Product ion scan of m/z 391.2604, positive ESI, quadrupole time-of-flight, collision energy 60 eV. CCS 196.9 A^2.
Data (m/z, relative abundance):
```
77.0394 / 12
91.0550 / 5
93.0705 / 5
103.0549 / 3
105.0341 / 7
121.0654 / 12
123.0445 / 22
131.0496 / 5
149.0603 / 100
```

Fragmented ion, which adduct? [M+H]+. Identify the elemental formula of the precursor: C22H35N2O4+. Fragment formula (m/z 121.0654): C8H9O+. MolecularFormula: C22H34N2O4. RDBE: 7. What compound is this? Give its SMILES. CCC(CC)(CC)C(=O)NCC1COCCN1Cc1ccc2c(c1)OCCO2.
